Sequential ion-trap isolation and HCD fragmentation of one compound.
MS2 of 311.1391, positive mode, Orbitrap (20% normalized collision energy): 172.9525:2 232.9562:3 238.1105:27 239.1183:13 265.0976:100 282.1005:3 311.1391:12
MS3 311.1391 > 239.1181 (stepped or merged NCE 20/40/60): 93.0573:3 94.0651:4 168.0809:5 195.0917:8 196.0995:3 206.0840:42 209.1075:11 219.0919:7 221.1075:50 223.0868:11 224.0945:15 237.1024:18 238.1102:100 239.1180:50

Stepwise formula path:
C18H19N2O3+ -(C3H4O2)-> C15H15N2O+
Question: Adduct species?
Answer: [M+H]+
Question: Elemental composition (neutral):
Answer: C18H18N2O3
Question: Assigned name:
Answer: VEGF Receptor 2 Kinase Inhibitor I
Question: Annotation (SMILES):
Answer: CCOC(=O)c1c(C)[nH]c(C=C2C(=O)Nc3ccccc32)c1C
